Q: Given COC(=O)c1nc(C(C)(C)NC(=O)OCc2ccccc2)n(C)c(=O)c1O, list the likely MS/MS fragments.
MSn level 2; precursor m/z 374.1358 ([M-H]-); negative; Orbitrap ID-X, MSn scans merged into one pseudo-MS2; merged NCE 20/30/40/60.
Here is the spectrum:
Peak m/z	intensity %	ion
223.0722	100	C10H11N2O4-
208.0487	15	C9H8N2O4-
183.0411	3	C7H7N2O4-
180.0538	48	C8H8N2O3-
165.0304	2	C7H5N2O3-
164.0590	2	C8H8N2O2-
150.0434	7	C7H6N2O2-
149.0356	11	C7H5N2O2-
122.0486	3	C6H6N2O-
107.0614	5
99.0087	5
68.9981	3
41.9983	7	CNO-
